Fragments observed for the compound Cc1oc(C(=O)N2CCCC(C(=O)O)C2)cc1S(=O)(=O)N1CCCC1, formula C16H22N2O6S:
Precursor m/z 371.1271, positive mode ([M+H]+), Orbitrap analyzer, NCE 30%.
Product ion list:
42.034 5
53.039 4
70.065 12
84.081 9
94.065 68
112.076 16
128.070 12
138.055 11
156.065 10
172.990 4
218.081 4
242.048 100
282.043 45
325.121 17
353.116 14
371.126 6
